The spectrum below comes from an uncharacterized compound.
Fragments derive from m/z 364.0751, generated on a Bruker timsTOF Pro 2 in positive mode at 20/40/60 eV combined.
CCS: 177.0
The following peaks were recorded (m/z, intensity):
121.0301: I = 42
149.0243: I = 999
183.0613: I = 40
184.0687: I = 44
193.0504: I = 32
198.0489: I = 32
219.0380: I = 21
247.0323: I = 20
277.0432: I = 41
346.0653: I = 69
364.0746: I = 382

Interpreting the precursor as [M+H]+ gives M = 364.0751 - 1.0073, i.e. 363.0678 Da.
At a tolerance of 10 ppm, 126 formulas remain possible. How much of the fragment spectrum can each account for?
C13H12F3N3O6 0.0 ppm, 100%
C17H7F2N7O -0.5 ppm, 100%
C11H9N9O6 +0.7 ppm, 100%
C18H15ClFNO4 +1.3 ppm, 100%
C12H13N9OS2 -1.7 ppm, 100%
In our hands C18H15ClFNO4 and C11H9N9O6 covered the product ions equally; we went with C18H15ClFNO4 (+1.3 ppm, RDBE 11).
With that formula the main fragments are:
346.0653 C18H14ClFNO3+, loss of water (H2O)
198.0489 C10H10ClFN+, loss of C8H6O4
193.0504 C10H9O4+, loss of C8H7ClFN
The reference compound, O=C(c1cccc2c1OCO2)N1CCOC(c2ccc(F)cc2Cl)C1, has the formula C18H15ClFNO4.
